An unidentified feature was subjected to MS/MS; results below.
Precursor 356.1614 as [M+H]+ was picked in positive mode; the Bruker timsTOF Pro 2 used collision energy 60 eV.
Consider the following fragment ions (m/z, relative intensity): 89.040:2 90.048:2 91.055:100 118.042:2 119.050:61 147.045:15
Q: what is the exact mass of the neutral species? 355.1532. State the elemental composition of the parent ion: C19H22N3O4+. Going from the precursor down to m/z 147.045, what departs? C10H15N3O2. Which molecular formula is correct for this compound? C19H21N3O4. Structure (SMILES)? Cc1cc(C(=O)NC2CCN(C(=O)c3ccc4c(c3)COC4)CC2)no1.
